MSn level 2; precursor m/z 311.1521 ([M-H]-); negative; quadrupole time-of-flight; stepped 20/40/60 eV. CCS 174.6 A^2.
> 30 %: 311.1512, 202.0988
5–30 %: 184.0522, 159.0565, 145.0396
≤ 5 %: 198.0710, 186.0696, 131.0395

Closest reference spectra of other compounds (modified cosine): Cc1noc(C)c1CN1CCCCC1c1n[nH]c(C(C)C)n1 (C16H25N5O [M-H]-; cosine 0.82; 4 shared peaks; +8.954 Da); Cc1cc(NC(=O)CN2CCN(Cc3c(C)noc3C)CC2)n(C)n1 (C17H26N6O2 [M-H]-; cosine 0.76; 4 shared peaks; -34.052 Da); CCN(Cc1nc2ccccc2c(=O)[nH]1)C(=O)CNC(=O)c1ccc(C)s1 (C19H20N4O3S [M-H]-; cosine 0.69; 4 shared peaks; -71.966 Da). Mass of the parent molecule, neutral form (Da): 312.1586. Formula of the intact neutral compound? C17H20N4O2. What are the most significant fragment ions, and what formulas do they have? 202.0988 C11H12N3O-; 184.0522 C10H6N3O-; 159.0565 C9H7N2O-; 145.0396 C8H5N2O-. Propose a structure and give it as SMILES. C(c1c(C)noc1C)N(CC)Cc1nc2ccccc2c(=O)[nH]1.
